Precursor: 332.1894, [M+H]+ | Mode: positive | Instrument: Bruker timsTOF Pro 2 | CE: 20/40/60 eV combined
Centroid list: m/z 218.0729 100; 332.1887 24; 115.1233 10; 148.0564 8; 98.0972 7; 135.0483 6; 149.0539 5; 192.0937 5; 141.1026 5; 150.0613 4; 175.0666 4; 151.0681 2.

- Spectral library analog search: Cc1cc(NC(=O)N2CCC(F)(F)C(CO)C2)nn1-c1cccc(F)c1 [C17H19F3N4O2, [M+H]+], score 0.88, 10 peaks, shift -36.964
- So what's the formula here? C17H22FN5O
- Give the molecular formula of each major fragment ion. 218.0729 C11H9FN3O+; 192.0937 C10H11FN3+; 141.1026 C7H13N2O+; 115.1233 C6H15N2+; 98.0972 C6H12N+
- Key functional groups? tertiary amine, urea, benzene ring, piperidine, pyrazole, aryl fluoride
- Translate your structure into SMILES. Cc1cc(NC(=O)NC2CCN(C)CC2)nn1-c1cccc(F)c1
